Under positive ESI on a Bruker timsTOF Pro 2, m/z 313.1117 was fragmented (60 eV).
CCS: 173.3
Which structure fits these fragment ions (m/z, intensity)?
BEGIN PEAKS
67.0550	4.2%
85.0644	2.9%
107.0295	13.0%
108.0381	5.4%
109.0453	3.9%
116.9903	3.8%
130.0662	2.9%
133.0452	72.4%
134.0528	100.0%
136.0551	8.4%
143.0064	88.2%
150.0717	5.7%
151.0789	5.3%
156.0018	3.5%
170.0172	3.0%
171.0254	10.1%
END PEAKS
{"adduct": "[M+H]+", "formula": "C15H18ClFN2O2", "smiles": "C1COCCC1NC(=O)NC1CC1c1ccc(Cl)c(F)c1"}
